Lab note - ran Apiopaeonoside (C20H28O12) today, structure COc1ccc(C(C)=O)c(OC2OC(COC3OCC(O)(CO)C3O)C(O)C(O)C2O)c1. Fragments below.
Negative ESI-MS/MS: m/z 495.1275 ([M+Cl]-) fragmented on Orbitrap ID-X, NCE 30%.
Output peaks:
165.0547 100 "C9H9O3-"
293.0865 35 "C11H17O9-"
89.0237 12 "C3H5O3-"
233.0654 8 "C9H13O7-"
125.0235 8 "C6H5O3-"
71.0133 5 "C3H3O2-"
149.0452 5 "C5H9O5-"
